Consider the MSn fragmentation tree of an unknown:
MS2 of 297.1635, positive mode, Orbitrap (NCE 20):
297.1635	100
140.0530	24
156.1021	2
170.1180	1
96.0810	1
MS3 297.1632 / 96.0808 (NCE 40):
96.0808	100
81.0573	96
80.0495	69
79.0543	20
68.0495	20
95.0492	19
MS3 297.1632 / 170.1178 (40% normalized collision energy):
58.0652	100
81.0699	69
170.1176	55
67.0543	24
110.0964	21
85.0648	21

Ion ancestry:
C15H25N2O2S+, minus C9H15NO2S gives C6H10N+
C15H25N2O2S+, minus C6H9NS gives C9H16NO2+
Which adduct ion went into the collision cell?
[M+H]+
What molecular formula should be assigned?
C15H24N2O2S
Translate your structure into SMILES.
CC(C)c1nc(CN2CCCC(CCC(=O)O)C2)cs1
